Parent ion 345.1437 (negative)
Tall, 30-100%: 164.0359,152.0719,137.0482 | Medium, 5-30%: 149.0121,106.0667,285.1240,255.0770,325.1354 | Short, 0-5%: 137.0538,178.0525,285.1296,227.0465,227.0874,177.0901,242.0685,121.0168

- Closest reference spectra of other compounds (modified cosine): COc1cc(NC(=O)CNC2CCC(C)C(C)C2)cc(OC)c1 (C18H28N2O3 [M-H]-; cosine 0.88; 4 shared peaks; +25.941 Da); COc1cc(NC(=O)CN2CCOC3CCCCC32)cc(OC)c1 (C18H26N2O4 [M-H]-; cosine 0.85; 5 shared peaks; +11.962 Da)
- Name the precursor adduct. [M-H]-
- So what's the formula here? C16H21F3N2O3
- In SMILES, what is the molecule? C1CC(C(F)(F)F)CN(CC(=O)Nc2cc(OC)cc(OC)c2)C1
- MS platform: Bruker timsTOF Pro 2
- Collision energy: 40 eV
- CCS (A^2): 183.6
